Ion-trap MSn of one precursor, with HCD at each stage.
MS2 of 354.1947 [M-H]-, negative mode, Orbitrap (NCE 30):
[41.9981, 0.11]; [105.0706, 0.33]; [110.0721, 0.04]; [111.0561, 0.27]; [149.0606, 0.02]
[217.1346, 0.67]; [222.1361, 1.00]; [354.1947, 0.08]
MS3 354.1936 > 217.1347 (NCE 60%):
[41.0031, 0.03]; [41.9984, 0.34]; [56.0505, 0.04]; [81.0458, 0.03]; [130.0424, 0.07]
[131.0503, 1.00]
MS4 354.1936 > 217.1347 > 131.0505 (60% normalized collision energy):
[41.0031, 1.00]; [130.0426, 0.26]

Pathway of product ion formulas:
C19H24N5O2- -(C6H7N3O)-> C13H17N2O- -(C4H10N2)-> C9H7O-
Q: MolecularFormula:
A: C19H25N5O2
Q: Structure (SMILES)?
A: O=C(Nc1cc(C)nn1C)N1CCN(C(=O)Cc2ccc(C)cc2)CC1
